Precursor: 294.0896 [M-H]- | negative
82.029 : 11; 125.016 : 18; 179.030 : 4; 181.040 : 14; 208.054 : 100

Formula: C15H18ClNO3
Precursor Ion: C15H17ClNO3-
Smiles: Cc1ccc(C(=O)N(CC(C)C(=O)O)C2CC2)cc1Cl
Instrument: Bruker timsTOF Pro 2
Collision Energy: 40 eV
Ccs: 181.6
